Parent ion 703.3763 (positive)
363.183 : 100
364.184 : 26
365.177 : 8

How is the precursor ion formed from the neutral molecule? [2M+Na]+. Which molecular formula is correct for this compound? C16H28N4O2S. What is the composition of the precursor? C32H56N8NaO4S2+. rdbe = 5. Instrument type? Bruker timsTOF Pro 2. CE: 20 eV. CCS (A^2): 264.2.
